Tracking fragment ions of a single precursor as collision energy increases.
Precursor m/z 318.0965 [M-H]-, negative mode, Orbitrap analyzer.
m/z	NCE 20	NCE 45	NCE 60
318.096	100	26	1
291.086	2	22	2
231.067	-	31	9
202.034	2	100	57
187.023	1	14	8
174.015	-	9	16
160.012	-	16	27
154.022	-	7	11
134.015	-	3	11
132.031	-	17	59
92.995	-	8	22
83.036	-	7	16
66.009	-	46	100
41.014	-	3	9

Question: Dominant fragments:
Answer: 291.086 C14H10F3N4-; 231.067 C14H7N4-; 202.034 C6H3F3N5-; 187.023 C6H2F3N4-; 154.022 C6H2F2N3-; 132.031 C5H2N5-
Question: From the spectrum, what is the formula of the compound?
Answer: C15H12F3N5
Question: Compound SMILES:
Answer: FC(F)(F)c1cc(NCC2Cc3ccccc32)n2ncnc2n1
